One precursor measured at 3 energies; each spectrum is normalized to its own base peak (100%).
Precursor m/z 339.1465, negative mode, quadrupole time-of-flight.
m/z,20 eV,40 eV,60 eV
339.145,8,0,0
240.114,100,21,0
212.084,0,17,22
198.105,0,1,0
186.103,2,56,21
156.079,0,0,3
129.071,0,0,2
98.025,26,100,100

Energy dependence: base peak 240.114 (C14H14N3O-) at low CE -> 98.025 (C4H4NO2-) at high CE.
Name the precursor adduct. [M-H]-
What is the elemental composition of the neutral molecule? C18H20N4O3
Propose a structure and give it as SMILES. Cc1cc(C)cc(-c2cc(NC(=O)CCN3C(=O)CCC3=O)[nH]n2)c1
